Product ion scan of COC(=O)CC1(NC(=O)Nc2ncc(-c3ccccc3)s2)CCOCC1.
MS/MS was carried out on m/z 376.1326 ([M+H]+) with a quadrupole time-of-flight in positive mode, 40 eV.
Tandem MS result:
79.0542 : 6 C6H7+
85.0646 : 2 C5H9O+
91.0542 : 3
125.0604 : 3 C7H9O2+
127.0758 : 7 C7H11O2+
135.0266 : 12
150.0371 : 3
157.0863 : 2 C8H13O3+
177.0488 : 100 C9H9N2S+
179.0453 : 6 C8H7N2O3+
203.0280 : 83 C10H7N2OS+
205.0247 : 5
Collision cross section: 189.4
